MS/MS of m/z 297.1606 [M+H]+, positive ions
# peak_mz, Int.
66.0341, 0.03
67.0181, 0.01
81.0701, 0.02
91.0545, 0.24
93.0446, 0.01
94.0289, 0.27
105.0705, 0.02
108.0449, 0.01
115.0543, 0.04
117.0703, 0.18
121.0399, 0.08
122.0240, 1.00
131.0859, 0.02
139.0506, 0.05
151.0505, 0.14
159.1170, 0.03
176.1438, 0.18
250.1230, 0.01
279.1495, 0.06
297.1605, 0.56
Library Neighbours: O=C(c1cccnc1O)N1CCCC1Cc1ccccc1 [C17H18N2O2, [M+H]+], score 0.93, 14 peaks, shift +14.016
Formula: C18H20N2O2
Fragments: 122.0240 C6H4NO2+; 94.0289 C5H4NO+; 91.0545 C7H7+
Diagnostic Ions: 91.0545 = benzyl/tropylium
Name: 3-[2-(2-phenylethyl)pyrrolidine-1-carbonyl]pyridin-2-ol
Smiles: c1(C(=O)N2CCCC2CCc2ccccc2)cccnc1O
Instrument: Bruker timsTOF Pro 2
Collision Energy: stepped 20/40/60 eV
Ccs: 165.0
